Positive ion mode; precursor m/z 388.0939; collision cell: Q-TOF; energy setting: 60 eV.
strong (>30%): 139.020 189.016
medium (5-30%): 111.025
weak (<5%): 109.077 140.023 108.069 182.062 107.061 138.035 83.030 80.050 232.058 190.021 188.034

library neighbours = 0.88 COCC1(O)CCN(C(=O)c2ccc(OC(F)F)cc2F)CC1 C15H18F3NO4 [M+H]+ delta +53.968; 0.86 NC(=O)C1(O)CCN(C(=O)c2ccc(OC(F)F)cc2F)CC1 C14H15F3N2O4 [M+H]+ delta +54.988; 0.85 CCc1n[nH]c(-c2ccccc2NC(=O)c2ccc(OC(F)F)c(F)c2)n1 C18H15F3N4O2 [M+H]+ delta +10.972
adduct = [M+H]+
candidate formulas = C16H16F3N3O3S (+0.5 ppm), C11H19F5NO6P (-1.0 ppm), C13H12F3N7O4 (-9.5 ppm); 163 CHNOPSFCl formulas within 10 ppm
formula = C16H16F3N3O3S
fragments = 189.016 C8H4F3O2+; 139.020 C7H4FO2+; 108.069 C6H8N2+
name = 4-[4-(difluoromethoxy)-3-fluorobenzoyl]-3-(1-methyl-1H-pyrazol-4-yl)-1lambda4-thiomorpholin-1-one
smiles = Cn1cc(C2CS(=O)CCN2C(=O)c2ccc(OC(F)F)c(F)c2)cn1
